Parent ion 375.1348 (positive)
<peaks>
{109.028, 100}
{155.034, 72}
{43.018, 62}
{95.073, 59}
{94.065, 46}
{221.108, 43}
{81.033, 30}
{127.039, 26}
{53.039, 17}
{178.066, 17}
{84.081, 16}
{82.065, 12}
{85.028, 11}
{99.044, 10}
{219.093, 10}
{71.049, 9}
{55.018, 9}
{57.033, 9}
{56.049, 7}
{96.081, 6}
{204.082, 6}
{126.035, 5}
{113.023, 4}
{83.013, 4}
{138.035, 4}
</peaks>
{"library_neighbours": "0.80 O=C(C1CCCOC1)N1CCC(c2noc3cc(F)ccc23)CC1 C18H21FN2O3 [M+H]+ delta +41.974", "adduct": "[M+H]+", "candidate_formulas": "C19H19FN2O5 (-0.7 ppm), C12H16F2N8O4 (+3.4 ppm), C19H22ClF3O2 (+4.0 ppm); 57 CHNOPSFCl formulas within 5 ppm", "formula": "C19H19FN2O5", "fragments": "155.034 C7H7O4+; 109.028 C6H5O2+; 95.073 C6H9N+", "smiles": "O=c1cc(CO)oc(CN2CCC(c3noc4cc(F)ccc34)CC2)c1O", "instrument": "Orbitrap ID-X", "collision_energy": "60% (normalized)"}
